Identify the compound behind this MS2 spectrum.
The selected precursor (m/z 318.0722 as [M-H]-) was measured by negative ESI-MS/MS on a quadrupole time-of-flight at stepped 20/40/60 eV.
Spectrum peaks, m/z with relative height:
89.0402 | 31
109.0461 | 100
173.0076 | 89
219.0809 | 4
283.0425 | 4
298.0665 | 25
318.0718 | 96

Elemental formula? C15H14FN3O2S. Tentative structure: CNc1ccc(C#N)cc1NS(=O)(=O)c1ccc(C)cc1F.
